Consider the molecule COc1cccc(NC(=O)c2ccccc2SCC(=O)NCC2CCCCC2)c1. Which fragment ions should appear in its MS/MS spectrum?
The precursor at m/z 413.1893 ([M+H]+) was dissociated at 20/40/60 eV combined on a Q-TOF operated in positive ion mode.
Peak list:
# dominant [above 30% of base peak]
126.1282, 152.0171, 248.1107, 262.1262, 290.1213
# intermediate [5-30%]
97.1015, 151.0217, 250.1087, 258.0584, 292.1197, 413.1897
# minor [below 5%]
109.0107, 136.0758, 137.0059, 149.0059, 154.0132, 166.0323, 256.0792, 264.1246, 395.1778
Collision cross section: 208.7
